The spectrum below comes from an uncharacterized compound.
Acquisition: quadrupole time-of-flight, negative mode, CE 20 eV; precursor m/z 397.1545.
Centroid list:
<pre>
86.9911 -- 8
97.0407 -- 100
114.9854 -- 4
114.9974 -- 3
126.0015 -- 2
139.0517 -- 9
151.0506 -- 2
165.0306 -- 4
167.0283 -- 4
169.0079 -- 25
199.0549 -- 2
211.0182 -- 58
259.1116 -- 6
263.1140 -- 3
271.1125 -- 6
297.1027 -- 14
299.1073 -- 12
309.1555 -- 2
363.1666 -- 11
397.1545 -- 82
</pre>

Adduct [M-H]- -> M = 397.1545 + 1.0073 = 398.1618 Da
Candidates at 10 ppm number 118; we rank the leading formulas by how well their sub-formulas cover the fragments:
C11H27N8O4PS +1.0 ppm, 100%
C17H26N4O5S -1.5 ppm, 100%
C16H32FN2O2PS2 -2.3 ppm, 100%
C15H28F2N4O2S2 -1.0 ppm, 99%
C15H20F2N8O3 -2.2 ppm, 96%
Parsimony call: C17H26N4O5S (-1.5 ppm, RDBE 7) beats C11H27N8O4PS, which covers the fragments equally but needs more heteroatom kinds.
Interpretation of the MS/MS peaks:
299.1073 C13H19N2O4S-, loss of C4H6N2O
297.1027 C12H17N4O3S-, loss of a Boc group, as isobutene + CO2 (C5H8O2)
271.1125 C12H19N2O3S-, loss of C5H6N2O2
259.1116 C11H19N2O3S-, loss of C6H6N2O2
211.0182 C8H7N2O3S-, loss of C9H18N2O2
169.0079 C6H5N2O2S-, loss of C11H20N2O3
139.0517 C6H7N2O2-, loss of C11H18N2O3S
97.0407 C4H5N2O-, loss of C13H20N2O4S
86.9911 C3H3OS-, loss of C14H22N4O4
Product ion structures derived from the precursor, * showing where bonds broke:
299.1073 *C(=O)CSCC(=O)N1CCN(C(=O)OC(C)(C)C)CC1
297.1027 *N1CCN(C(=O)CSCC(=O)Nc2cc(C)on2)CC1
271.1125 *CSCC(=O)N1CCN(C(=O)OC(C)(C)C)CC1
259.1116 *SCC(=O)N1CCN(C(=O)OC(C)(C)C)CC1
Result: tert-butyl 4-[2-({[(5-methyl-1,2-oxazol-3-yl)carbamoyl]methyl}sulfanyl)acetyl]piperazine-1-carboxylate | C17H26N4O5S | Cc1cc(NC(=O)CSCC(=O)N2CCN(C(=O)OC(C)(C)C)CC2)no1
